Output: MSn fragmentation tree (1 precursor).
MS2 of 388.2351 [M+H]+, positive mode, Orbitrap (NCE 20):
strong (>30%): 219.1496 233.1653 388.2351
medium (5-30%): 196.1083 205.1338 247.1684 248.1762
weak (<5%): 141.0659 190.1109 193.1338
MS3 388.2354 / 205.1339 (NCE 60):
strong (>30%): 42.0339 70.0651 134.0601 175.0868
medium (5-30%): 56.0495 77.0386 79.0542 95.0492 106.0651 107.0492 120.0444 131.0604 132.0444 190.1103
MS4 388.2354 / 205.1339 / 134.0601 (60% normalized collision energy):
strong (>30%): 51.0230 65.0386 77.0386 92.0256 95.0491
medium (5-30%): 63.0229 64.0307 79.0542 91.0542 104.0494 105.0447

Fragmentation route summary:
C20H30N5O3+, minus C8H13N3O2 gives C12H17N2O+, minus C4H9N gives C8H8NO+
Question: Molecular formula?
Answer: C20H29N5O3
Question: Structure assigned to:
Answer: urapidil
Question: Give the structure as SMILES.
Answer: COc1ccccc1N1CCN(CCCNc2cc(=O)n(C)c(=O)n2C)CC1
